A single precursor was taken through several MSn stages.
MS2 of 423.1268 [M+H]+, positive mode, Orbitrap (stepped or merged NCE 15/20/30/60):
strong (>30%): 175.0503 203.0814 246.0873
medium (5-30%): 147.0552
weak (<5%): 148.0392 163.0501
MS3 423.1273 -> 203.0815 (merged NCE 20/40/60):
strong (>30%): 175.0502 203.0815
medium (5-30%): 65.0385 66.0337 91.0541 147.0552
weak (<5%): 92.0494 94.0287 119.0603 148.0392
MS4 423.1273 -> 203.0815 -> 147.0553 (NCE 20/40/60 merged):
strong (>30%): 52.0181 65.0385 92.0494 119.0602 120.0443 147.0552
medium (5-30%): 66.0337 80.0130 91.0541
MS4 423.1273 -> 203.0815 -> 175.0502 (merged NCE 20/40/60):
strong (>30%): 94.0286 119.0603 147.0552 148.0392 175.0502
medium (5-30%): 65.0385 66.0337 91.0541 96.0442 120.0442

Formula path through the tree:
C19H18F3N4O4+ -(C8H7F3N2O2)-> C11H11N2O2+ -(C3H4O)-> C8H7N2O+
C19H18F3N4O4+ -(C8H7F3N2O2)-> C11H11N2O2+ -(C2H4)-> C9H7N2O2+
Question: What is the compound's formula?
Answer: C19H17F3N4O4
Question: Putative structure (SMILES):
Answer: O=C(NCCCn1nc(-c2ccco2)ccc1=O)Nc1ccc(OC(F)(F)F)cc1
